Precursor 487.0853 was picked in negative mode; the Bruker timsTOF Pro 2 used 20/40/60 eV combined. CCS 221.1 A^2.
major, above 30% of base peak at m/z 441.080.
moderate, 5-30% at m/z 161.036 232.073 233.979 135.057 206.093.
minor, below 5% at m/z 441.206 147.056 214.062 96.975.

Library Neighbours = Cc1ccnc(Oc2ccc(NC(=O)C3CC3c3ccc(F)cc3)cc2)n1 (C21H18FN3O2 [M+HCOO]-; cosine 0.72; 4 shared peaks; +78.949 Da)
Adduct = [M+HCOO]-
Candidate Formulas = C21H19ClN4O3S (+1.0 ppm), C17H17F2N4O6P (+3.9 ppm), C13H26ClF2N2O6PS (-7.9 ppm), C12H20FN6O7PS (+7.9 ppm), C30H15FOS (+9.8 ppm); 347 CHNOPSFCl formulas within 10 ppm
Formula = C21H19ClN4O3S
Precursor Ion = C22H20ClN4O5S-
Fragments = 441.080 C21H18ClN4O3S-; 232.073 C11H10N3O3-; 161.036 C8H5N2O2-
Neutral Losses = CH2O2 (formic acid from the adduct) to 441.080
Smiles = NC(=O)CCNC(=O)c1cccc(NC(=O)Cc2csc(-c3ccccc3Cl)n2)c1
